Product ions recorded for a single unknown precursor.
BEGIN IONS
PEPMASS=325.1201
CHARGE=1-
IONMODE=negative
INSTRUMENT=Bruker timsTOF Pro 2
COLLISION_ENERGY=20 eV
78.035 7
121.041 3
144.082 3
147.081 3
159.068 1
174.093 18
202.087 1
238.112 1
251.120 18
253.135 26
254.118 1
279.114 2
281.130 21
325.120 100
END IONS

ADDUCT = [M-H]-
FORMULA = C18H18N2O4
SMILES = COc1ccc2c(c1)N(C(=O)c1ccnc(C(=O)O)c1)CCCC2
